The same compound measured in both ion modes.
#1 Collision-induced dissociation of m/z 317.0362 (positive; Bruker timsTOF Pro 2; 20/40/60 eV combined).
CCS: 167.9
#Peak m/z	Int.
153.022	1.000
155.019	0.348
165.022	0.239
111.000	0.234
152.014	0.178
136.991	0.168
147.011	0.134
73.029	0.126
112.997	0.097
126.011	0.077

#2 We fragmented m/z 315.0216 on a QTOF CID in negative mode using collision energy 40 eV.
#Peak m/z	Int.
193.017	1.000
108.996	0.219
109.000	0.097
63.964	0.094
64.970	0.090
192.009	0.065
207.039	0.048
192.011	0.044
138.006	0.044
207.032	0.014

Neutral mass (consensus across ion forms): 316.0289 from 317.0362 as [M+H]+; 316.0289 from 315.0216 as [M-H]-
1. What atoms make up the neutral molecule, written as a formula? C12H13ClN2O4S
2. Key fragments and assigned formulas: from the [M+H]+ precursor, 152.014 C10H2NO+; 111.000 C6H4Cl+
3. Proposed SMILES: CC(c1nc(-c2ccc(Cl)cc2)no1)S(=O)(=O)CCO
4. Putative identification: 2-{1-[3-(4-chlorophenyl)-1,2,4-oxadiazol-5-yl]ethanesulfonyl}ethan-1-ol
